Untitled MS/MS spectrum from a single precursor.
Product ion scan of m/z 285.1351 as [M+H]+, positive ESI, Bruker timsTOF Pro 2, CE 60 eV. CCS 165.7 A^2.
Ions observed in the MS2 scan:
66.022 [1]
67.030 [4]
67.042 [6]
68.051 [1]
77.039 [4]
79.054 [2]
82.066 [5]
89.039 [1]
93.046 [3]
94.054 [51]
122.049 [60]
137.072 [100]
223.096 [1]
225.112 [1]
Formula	C15H16N4O2
Smiles	CC(C)c1cc(C(=O)N2CC(=O)Nc3ccccc32)n[nH]1
